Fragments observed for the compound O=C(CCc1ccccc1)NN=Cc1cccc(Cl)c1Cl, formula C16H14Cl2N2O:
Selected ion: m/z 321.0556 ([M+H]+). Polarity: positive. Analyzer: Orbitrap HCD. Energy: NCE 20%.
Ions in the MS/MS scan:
321.0554 (100) 303.0452 (19) 267.0686 (4) 188.9980 (61) 173.9871 (3) 171.9715 (14) 135.0438 (2) 133.0646 (4) 132.0807 (4) 130.0649 (2) 105.0697 (29) 91.0541 (3)
